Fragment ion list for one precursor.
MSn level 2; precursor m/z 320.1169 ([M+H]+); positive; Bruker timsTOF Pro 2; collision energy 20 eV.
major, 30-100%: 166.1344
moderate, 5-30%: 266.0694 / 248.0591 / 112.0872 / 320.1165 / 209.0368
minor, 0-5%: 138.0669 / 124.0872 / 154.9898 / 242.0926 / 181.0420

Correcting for [M+H]+, the parent compound comes out at 320.1169 - 1.0073 = 319.1096 Da.
Elemental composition C16H18ClN3O2 (+2.7 ppm, RDBE 9), picked from 55 formulas within 10 ppm.
Fragment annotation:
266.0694 C12H13ClN3O2+, loss of C4H6
248.0591 C12H11ClN3O+, loss of C4H8O
209.0368 C11H10ClO2+, loss of C5H9N3
112.0872 C5H10N3+, loss of C11H9ClO2
Fragment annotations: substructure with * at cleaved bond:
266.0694 *Oc1cccc(Cl)c1C(=O)Nc1[nH]nc(C)c1C
248.0591 *c1cccc(Cl)c1C(=O)Nc1[nH]nc(C)c1C
209.0368 *C(=O)c1c(Cl)cccc1OCC1CC1
112.0872 *Nc1[nH]nc(C)c1C
Compound: 2-chloro-6-(cyclopropylmethoxy)-N-(3,4-dimethyl-1H-pyrazol-5-yl)benzamide. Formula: C16H18ClN3O2. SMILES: Cc1n[nH]c(NC(=O)c2c(Cl)cccc2OCC2CC2)c1C.
